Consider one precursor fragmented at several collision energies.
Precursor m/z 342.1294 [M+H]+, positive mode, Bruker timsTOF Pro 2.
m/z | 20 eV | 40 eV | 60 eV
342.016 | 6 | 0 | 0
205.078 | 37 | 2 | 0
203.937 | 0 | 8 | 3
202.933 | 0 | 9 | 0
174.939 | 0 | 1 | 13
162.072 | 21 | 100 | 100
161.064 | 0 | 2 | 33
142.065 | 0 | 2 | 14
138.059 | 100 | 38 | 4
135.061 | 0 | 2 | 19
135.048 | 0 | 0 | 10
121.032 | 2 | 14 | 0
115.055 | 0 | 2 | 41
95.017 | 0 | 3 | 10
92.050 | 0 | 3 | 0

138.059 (C4H12NO2S+) dominates at low energy and 162.072 (C10H9FN+) at high energy.
formula	C15H20FN3O3S
smiles	CC(CS(C)(=O)=O)NC(=O)NCCc1c[nH]c2ccc(F)cc12
